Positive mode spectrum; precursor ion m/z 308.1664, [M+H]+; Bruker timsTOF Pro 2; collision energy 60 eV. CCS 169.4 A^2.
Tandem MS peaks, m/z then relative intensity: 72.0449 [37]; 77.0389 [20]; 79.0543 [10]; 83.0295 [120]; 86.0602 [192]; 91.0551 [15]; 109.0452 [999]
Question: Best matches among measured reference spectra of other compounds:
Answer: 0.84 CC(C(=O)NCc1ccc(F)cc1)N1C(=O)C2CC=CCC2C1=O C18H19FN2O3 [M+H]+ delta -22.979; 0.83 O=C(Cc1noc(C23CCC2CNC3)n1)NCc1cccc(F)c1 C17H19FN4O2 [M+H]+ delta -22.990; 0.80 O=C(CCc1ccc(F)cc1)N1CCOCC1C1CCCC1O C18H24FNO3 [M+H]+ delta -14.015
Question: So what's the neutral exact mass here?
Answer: 307.1584
Question: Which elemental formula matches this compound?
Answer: C17H22FNO3
Question: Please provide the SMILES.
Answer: O=C(Cc1ccc(F)cc1)N1CCOCC1C1CCCC1O
Question: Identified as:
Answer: 2-(4-fluorophenyl)-1-[3-(2-hydroxycyclopentyl)morpholin-4-yl]ethan-1-one
